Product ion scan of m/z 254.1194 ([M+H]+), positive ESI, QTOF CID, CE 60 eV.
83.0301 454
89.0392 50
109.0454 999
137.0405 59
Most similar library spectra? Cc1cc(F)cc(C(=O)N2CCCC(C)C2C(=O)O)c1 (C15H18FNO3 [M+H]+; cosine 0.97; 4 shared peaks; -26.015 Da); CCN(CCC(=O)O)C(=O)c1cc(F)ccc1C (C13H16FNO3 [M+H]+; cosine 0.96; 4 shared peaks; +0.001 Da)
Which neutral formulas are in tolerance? C6H16FN7OS (+0.1 ppm), C10H17F2NO4 (-1.7 ppm), C13H16FNO3 (+2.8 ppm), C11H18F3NS (+3.6 ppm), C16H15NO2 (+7.3 ppm); 15 CHNOPSFCl formulas within 10 ppm
Suggest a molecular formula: C13H16FNO3
Fragment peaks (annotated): 137.0405 C8H6FO+, 109.0454 C7H6F+
Compound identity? 3-fluoro-N-[(3-hydroxyoxolan-3-yl)methyl]-5-methylbenzamide
Top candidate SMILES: Cc1cc(F)cc(C(=O)NCC2(O)CCOC2)c1
